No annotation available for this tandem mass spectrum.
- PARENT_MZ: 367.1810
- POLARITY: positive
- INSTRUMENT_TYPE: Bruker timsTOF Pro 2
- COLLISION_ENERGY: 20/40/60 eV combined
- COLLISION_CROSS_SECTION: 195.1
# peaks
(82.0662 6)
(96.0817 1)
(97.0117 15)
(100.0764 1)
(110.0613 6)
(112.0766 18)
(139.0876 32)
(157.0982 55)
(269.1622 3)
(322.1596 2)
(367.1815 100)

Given [M+H]+, one obtains M = 367.1810 - 1.0073 = 366.1737 Da.
Formula: C17H26N4O3S, +3.2 ppm, RDBE 7 (one of 61 candidates at 10 ppm).
MS2 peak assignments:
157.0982 C7H13N2O2+, loss of C10H14N2OS
139.0876 C7H11N2O+, loss of C10H16N2O2S
112.0766 C6H10NO+, loss of C11H17N3O2S
110.0613 C6H8NO+, loss of C11H19N3O2S
97.0117 C5H5S+, loss of C12H22N4O3
Structure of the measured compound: 3-hydroxy-1-(2-oxo-2-{4-[(thiophen-2-yl)methyl]piperazin-1-yl}ethyl)piperidine-3-carboxamide, C17H26N4O3S, NC(=O)C1(O)CCCN(CC(=O)N2CCN(Cc3cccs3)CC2)C1.
